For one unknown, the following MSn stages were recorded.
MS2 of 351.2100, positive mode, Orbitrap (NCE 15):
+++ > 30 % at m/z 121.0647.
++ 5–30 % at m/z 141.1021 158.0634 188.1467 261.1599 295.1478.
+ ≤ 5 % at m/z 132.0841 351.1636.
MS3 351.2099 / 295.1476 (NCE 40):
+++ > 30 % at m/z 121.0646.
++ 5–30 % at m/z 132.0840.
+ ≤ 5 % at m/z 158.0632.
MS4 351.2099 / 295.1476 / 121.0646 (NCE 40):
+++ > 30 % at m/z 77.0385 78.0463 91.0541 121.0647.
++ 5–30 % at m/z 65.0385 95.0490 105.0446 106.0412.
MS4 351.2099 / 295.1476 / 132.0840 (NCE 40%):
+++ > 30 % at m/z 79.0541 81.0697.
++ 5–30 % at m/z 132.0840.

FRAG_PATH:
C19H31N2O2S+, minus C4H8 gives C15H23N2O2S+, minus C7H14N2OS gives C8H9O+
C19H31N2O2S+, minus C4H8 gives C15H23N2O2S+, minus C9H9NO2 gives C6H14NS+
Question: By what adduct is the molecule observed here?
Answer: [M+H]+
Question: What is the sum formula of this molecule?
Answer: C19H30N2O2S
Question: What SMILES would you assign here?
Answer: COc1ccc(CNC(=O)N2CCCCC2CSC(C)(C)C)cc1
